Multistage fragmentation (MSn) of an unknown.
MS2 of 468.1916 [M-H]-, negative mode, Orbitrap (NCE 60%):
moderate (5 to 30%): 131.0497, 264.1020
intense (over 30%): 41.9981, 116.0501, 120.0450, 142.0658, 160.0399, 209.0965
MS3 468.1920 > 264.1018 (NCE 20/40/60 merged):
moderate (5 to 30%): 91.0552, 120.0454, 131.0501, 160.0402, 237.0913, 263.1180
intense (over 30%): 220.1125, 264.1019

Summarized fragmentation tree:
C28H26N3O4- -(C11H12N2O2)-> C17H14NO2-
Q: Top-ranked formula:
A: C28H27N3O4
Q: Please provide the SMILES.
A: COC(=O)C(Cc1ccccc1)NC(=O)C(Cc1c[nH]c2ccccc12)NC(=O)c1ccccc1
